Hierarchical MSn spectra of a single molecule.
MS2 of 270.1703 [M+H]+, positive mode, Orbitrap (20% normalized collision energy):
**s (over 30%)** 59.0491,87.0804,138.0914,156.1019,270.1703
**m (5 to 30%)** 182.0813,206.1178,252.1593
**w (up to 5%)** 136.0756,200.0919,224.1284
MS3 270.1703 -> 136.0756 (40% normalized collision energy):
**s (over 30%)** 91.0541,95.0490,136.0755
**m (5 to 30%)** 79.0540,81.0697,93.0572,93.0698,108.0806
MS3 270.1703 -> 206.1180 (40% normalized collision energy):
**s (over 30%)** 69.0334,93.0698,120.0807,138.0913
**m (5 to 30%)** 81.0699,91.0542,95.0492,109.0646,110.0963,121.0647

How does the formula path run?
C14H24NO4+ -(C6H14O3)-> C8H10NO+
C14H24NO4+ -(C2H8O2)-> C12H16NO2+
Question: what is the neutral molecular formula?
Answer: C14H23NO4
Question: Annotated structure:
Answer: CCOC(CC)C(=O)N1CCC2(CC1)CC2C(=O)O
